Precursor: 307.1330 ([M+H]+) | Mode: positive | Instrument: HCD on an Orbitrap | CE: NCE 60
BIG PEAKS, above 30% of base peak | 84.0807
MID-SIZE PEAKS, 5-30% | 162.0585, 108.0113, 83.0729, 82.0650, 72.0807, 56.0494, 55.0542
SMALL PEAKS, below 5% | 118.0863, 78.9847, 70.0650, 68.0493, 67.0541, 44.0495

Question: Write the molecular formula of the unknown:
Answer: C12H22N2O5S
Question: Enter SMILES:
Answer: CCCN(CC(=O)O)C(=O)C1CCN(S(C)(=O)=O)CC1
